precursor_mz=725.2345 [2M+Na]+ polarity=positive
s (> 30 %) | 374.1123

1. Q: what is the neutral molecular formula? C19H17N3O4
2. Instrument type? Bruker timsTOF Pro 2
3. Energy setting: 40 eV
4. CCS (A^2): 269.9
